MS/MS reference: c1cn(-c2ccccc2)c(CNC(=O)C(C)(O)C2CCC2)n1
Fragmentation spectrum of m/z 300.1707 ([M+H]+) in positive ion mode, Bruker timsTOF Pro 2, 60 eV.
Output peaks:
>30%: m/z 103.0547,130.0656,156.0688 [C10H8N2+],157.0764 [C10H9N2+]
5-30%: m/z 77.0388 [C6H5+],104.0516 [C7H6N+],116.0498,117.0571
CCS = 172.8
